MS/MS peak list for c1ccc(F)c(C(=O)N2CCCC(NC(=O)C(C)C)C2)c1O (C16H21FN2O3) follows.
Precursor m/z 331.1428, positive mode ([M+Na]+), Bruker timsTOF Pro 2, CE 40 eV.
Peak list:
**over 30%** 193.131 [C9H18N2NaO+]
**5 to 30%** 98.060 [C5H8NO+] 190.126 193.011 161.003 [C9H2FO2+] 123.024 [C7H4FO+] 117.059
